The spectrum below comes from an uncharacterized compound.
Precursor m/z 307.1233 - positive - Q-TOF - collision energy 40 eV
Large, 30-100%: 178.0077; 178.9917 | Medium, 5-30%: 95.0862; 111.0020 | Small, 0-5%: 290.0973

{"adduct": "[M+H]+", "formula": "C14H18N4O2S", "smiles": "O=c1c(C(=O)NC2CCCCC2CN)cnc2sccn12"}
